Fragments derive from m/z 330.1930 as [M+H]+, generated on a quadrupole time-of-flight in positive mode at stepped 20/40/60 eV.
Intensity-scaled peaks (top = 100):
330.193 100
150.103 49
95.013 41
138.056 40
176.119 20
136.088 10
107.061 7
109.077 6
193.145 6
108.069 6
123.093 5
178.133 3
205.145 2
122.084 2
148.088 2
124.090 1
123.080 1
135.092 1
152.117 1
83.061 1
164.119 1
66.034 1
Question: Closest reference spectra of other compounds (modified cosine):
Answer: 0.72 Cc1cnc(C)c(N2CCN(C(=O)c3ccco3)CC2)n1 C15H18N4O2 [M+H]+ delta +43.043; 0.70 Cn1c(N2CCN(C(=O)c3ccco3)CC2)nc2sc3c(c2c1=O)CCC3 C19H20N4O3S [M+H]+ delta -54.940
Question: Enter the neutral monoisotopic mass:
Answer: 329.1852
Question: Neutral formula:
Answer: C17H23N5O2
Question: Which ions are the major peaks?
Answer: 193.145 C10H17N4+, 176.119 C10H14N3+, 150.103 C8H12N3+, 138.056 C7H8NO2+, 136.088 C7H10N3+, 109.077 C6H9N2+, 107.061 C6H7N2+, 95.013 C5H3O2+
Question: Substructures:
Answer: amide; tertiary amine; piperazine; furan; pyrimidine
Question: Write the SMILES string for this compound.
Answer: Cc1cc(N2CCN(CCNC(=O)c3ccco3)CC2)nc(C)n1
Question: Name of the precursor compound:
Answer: N-{2-[4-(2,6-dimethylpyrimidin-4-yl)piperazin-1-yl]ethyl}furan-2-carboxamide
